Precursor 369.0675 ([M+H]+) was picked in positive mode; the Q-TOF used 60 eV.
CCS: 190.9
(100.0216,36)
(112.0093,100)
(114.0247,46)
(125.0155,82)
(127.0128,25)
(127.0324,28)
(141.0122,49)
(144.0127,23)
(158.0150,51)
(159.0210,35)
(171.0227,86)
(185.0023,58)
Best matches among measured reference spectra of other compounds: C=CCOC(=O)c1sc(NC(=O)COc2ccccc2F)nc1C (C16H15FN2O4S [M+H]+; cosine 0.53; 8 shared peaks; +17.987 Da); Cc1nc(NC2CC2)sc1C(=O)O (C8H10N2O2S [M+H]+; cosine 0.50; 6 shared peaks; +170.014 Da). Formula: C16H17ClN2O4S. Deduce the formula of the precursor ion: C16H18ClN2O4S+. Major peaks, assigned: 185.0023 C6H5N2O3S+; 144.0127 C5H6NO2S+; 141.0122 C5H5N2OS+; 127.0324 C5H7N2S+; 125.0155 C7H6Cl+; 114.0247 C4H6N2S+; 112.0093 C4H4N2S+; 100.0216 C4H6NS+. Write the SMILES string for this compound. O(CC)C(=O)c1sc(NC(=O)COc2ccc(Cl)cc2C)nc1C.
